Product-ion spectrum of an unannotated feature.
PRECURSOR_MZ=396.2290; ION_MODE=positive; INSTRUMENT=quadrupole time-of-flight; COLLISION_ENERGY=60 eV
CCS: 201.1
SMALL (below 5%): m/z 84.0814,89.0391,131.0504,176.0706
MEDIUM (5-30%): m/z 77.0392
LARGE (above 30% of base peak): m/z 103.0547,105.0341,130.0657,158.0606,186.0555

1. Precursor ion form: [M+H]+
2. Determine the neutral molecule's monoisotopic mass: 395.2209
3. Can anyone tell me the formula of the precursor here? C23H30N3O3+
4. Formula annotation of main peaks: 186.0555 C11H8NO2+; 158.0606 C10H8NO+; 130.0657 C9H8N+; 105.0341 C7H5O+; 84.0814 C5H10N+; 77.0392 C6H5+
5. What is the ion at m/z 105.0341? C7H5O+
6. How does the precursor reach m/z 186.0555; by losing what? C12H22N2O
7. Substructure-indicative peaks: 84.0814 = tetrahydropyridinium (piperidine type); 77.0392 = phenyl
8. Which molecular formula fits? C23H29N3O3
9. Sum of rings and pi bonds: 11
10. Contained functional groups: amide; benzene ring; piperidine
11. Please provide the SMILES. c1ccccc1-c1oc(C)nc1C(=O)N1CCC(NC(=O)CC2CCCC2)CC1
